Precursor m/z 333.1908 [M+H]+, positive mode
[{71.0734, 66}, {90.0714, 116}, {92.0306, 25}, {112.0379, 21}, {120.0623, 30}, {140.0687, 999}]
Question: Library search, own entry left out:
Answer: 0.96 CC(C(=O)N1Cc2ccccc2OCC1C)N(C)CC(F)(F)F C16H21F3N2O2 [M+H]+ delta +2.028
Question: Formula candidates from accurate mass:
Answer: C17H27ClF2N2 (+1.3 ppm), C15H23F3N4O (+3.4 ppm), C13H20N10O (+4.1 ppm), C18H22F2N4 (+6.8 ppm), C16H29ClN2O3 (-9.5 ppm); 28 CHNOPSFCl formulas within 10 ppm
Question: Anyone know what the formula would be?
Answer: C15H23F3N4O
Question: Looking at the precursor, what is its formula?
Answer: C15H24F3N4O+
Question: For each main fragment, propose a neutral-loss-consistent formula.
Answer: 140.0687 C5H9F3N+; 120.0623 C5H8F2N+; 71.0734 C4H9N+
Question: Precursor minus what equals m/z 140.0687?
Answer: C10H15N3O
Question: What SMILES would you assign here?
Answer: Cc1n[nH]cc1C1CCN(C(=O)C(C)N(C)CC(F)(F)F)CC1
Question: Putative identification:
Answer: 2-[methyl(2,2,2-trifluoroethyl)amino]-1-[4-(3-methyl-1H-pyrazol-4-yl)piperidin-1-yl]propan-1-one
Question: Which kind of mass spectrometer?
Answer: Bruker timsTOF Pro 2
Question: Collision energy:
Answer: 60 eV
Question: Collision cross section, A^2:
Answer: 179.6
